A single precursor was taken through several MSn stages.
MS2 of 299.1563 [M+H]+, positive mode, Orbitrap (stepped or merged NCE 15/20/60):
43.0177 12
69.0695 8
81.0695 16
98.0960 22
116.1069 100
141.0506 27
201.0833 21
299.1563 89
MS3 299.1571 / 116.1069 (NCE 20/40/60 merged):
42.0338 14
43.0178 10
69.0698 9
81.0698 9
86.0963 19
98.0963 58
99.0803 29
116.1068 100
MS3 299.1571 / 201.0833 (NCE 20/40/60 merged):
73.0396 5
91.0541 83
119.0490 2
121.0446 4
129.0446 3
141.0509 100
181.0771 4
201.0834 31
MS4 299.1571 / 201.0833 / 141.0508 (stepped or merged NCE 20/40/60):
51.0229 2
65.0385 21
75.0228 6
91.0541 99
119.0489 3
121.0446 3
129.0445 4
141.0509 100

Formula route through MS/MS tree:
C15H21F2N2O2+, minus C9H7F2NO gives C6H14NO+
C15H21F2N2O2+, minus C6H10O gives C9H11F2N2O+, minus CH4N2O gives C8H7F2+
MolecularFormula: C15H20F2N2O2. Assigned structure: FC(F)c1ccc(CNC(=O)NC2CCOC2(C)C)cc1.
